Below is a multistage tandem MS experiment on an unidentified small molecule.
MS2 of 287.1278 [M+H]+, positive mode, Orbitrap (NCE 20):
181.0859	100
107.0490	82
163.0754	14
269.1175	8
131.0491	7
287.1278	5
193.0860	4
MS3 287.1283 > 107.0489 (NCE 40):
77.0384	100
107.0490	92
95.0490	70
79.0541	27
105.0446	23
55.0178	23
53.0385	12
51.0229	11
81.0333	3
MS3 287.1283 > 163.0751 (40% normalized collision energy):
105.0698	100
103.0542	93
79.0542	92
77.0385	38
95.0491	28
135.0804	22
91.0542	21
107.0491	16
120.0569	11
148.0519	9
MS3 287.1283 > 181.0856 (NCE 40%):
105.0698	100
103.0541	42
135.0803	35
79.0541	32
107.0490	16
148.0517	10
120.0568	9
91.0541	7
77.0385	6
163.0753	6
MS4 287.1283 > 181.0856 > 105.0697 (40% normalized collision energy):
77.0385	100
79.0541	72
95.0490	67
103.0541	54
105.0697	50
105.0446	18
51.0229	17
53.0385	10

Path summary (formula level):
C17H19O4+ -(C10H12O3)-> C7H7O+
C17H19O4+ -(C7H8O2)-> C10H11O2+
C17H19O4+ -(C7H6O)-> C10H13O3+ -(C2H4O3)-> C8H9+
1. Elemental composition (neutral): C17H18O4
2. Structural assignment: c1cc(CCC(=O)c2c(OC)cccc2OC)ccc1O
